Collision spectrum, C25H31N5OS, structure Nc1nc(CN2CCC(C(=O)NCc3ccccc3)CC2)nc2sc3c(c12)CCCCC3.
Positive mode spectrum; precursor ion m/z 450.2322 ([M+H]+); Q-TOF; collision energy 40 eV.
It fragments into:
Big peaks, over 30%: 232.0912 [C12H14N3S+], 343.1599 [C18H23N4OS+]
Mid-size peaks, 5 to 30%: 315.1649 [C17H23N4S+], 450.2340 [C25H32N5OS+]
CCS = 210.8
